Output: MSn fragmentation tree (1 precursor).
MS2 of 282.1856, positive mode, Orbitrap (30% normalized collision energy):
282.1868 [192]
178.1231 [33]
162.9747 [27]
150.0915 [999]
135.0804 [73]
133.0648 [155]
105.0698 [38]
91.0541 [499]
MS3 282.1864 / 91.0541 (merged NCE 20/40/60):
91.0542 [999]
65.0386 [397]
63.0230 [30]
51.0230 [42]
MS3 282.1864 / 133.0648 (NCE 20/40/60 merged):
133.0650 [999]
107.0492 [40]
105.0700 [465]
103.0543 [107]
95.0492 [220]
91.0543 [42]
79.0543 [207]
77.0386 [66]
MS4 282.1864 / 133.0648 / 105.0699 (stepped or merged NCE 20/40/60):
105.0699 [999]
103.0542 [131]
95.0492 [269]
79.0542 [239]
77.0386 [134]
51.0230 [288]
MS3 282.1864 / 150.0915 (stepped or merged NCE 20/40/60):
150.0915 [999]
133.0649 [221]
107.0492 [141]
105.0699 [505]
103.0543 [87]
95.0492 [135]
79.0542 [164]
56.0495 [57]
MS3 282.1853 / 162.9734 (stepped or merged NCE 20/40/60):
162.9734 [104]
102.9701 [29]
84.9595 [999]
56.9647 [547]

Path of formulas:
C19H24NO+, minus C12H17NO gives C7H7+
C19H24NO+, minus C10H15N gives C9H9O+, minus CO gives C8H9+
C19H24NO+, minus C10H12 gives C9H12NO+
- The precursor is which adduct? [M+H-H2O]+
- What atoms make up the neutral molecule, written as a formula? C19H25NO2
- Is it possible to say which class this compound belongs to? Benzenoids > Benzene and substituted derivatives > Phenylpropanes
- Known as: Lopac-N-153
- Identify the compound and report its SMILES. CC(CCc1ccccc1)NC(C)C(O)c1ccc(O)cc1
